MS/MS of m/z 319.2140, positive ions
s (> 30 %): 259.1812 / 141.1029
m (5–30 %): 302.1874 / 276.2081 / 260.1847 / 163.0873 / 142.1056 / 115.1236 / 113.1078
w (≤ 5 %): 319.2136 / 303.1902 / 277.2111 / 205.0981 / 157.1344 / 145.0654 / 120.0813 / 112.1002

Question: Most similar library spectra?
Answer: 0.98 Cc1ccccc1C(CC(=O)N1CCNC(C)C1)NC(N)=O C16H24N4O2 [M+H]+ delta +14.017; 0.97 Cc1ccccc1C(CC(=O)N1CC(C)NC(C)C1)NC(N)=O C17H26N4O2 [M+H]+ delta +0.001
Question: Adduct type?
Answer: [M+H]+
Question: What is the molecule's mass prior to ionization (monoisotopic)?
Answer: 318.2056
Question: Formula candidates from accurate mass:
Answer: C16H31ClN2O2 (-2.1 ppm), C17H26N4O2 (+3.6 ppm), C16H30O6 (+7.8 ppm), C14H27F5N2 (-8.5 ppm); 14 CHNOPSFCl formulas within 10 ppm
Question: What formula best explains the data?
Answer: C17H26N4O2
Question: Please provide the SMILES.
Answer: N(C(N)=O)C(CC(=O)N1CC(C)NC(C)C1)c1cccc(C)c1
Question: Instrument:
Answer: Bruker timsTOF Pro 2
Question: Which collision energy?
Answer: 20 eV
Question: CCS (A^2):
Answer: 180.4
